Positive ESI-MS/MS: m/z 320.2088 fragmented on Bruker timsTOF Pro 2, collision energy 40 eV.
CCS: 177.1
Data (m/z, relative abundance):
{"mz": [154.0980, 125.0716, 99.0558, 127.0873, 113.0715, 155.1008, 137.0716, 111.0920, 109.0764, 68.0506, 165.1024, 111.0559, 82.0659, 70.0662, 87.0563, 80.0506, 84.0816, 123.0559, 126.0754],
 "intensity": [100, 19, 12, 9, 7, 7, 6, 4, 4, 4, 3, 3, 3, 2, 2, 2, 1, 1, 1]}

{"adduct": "[M+H]+", "formula": "C16H25N5O2", "smiles": "CCn1cc(C2OCCC2CN2CC(N3CCNC3=O)C2)cn1"}
